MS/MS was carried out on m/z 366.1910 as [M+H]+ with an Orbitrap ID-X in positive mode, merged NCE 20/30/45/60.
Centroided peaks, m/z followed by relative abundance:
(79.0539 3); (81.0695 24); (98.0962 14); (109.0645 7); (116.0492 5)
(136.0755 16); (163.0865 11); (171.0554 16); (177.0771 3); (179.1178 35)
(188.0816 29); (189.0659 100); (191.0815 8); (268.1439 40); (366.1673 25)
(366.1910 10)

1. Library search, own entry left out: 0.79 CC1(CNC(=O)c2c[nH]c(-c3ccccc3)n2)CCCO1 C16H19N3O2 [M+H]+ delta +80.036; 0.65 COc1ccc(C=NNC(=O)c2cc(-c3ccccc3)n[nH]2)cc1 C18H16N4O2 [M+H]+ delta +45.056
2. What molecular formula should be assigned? C20H23N5O2
3. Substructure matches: amide, benzene ring, pyrazole
4. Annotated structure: CCc1noc(C2(NC(=O)c3cc(-c4ccccc4)n[nH]3)CCCCC2)n1
5. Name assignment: N-[1-(3-ETHYL-1,2,4-OXADIAZOL-5-YL)CYCLOHEXYL]-3-PHENYL-1H-PYRAZOLE-5-CARBOXAMIDE
